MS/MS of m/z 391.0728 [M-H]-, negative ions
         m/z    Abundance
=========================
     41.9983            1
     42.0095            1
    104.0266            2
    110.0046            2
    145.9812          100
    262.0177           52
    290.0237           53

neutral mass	392.0800
formula	C16H14ClFN6O3
fragments	145.9812 C5H2ClFNO-
smiles	NC(CC(=O)O)Cn1nnc(-c2ccc(Oc3ncc(Cl)cc3F)cc2)n1
instrument	Orbitrap ID-X, MSn scans merged into one pseudo-MS2
collision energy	stepped or merged NCE 15/20/40/60
